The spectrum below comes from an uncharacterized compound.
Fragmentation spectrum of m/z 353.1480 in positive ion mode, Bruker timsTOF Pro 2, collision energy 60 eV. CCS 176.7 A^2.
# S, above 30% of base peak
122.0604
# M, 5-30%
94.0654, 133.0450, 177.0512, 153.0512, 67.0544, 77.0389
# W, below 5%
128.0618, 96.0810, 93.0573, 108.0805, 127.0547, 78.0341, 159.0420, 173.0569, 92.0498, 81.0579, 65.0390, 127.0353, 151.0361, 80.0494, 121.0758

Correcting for [M+H]+, the parent compound comes out at 353.1480 - 1.0073 = 352.1407 Da.
With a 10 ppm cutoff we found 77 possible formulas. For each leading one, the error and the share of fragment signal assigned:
C13H17FN8O3 -0.1 ppm, 100%
C14H21N6O3P -1.6 ppm, 100%
C18H19F3N2O2 +2.4 ppm, 100%
C16H16N8O2 +3.1 ppm, 100%
C16H16N8O2 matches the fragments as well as C18H19F3N2O2; still, the formula is C18H19F3N2O2 (+2.4 ppm, RDBE 9).
Which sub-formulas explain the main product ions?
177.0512 C11H7F2+, loss of C7H13FN2O2
153.0512 C9H7F2+, loss of C9H13FN2O2
133.0450 C9H6F+, loss of C9H14F2N2O2
122.0604 C7H8NO+, loss of C11H12F3NO
94.0654 C6H8N+, loss of C12H12F3NO2
Bond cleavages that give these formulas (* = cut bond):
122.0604 *C(=O)c1ccc(C)n1C
94.0654 *c1ccc(C)n1C
Identified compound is 1-(1,5-dimethyl-1H-pyrrole-2-carbonyl)-5-[3-(trifluoromethyl)phenyl]pyrrolidin-3-ol; C18H19F3N2O2; c1cc(C(=O)N2CC(O)CC2c2cccc(C(F)(F)F)c2)n(C)c1C
